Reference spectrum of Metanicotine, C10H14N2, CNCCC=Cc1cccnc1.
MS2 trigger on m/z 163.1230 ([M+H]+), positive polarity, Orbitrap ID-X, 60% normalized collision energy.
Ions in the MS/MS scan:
44.0494 : 16
65.0384 : 5
80.0493 : 4
90.0462 : 7
91.0541 : 4
92.0493 : 11
93.0572 : 5
103.0541 : 10
106.0650 : 10
115.0541 : 5
117.0572 : 100
118.0650 : 10
120.0807 : 11
130.0650 : 64
